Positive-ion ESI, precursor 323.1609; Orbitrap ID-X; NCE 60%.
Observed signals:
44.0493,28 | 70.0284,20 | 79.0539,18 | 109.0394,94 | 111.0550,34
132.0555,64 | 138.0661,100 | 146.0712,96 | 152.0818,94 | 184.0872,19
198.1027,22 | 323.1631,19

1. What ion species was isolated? [M+H]+
2. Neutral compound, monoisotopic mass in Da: 322.1542
3. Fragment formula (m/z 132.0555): C7H6N3+
4. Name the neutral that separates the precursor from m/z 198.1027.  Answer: C5H7N3O
5. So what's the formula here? C17H18N6O
6. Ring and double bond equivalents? 12
7. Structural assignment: COc1ccnc(N2CC3CN(c4ccc(C#N)cn4)CC3C2)n1
